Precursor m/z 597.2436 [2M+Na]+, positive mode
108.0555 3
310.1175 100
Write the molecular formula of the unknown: C15H17N3O3. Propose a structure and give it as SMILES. O=C(Cn1ncc2ccccc21)N1CCC(C)(C(=O)O)C1. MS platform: Bruker timsTOF Pro 2. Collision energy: 60 eV. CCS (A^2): 227.7.
